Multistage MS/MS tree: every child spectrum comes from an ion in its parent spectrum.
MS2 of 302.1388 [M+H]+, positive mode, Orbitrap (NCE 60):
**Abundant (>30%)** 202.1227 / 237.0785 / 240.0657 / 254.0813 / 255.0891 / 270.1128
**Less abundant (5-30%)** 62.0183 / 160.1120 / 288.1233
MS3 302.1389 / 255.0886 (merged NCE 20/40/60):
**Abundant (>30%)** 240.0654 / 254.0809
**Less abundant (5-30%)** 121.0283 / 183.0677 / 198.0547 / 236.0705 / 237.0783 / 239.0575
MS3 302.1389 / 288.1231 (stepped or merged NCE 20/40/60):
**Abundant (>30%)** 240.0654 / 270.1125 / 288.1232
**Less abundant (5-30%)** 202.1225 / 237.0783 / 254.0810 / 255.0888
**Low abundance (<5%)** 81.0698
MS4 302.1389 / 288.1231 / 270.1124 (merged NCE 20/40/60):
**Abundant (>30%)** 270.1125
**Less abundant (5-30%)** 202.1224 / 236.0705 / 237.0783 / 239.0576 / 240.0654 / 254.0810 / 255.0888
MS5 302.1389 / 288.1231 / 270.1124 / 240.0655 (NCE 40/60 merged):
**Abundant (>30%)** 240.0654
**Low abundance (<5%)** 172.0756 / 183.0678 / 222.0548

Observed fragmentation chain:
C17H20NO4+, minus C2H7O gives C15H13NO3+
C17H20NO4+, minus CH2 gives C16H18NO4+, minus H2O gives C16H16NO3+, minus C2H6 gives C14H10NO3+
Identify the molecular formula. C17H19NO4. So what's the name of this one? methyl 6-tert-butyl-4-hydroxy-2-oxo-1-phenyl-1,2-dihydro-3-pyridinecarboxylate. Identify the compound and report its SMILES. COC(=O)c1c(O)cc(C(C)(C)C)n(-c2ccccc2)c1=O.
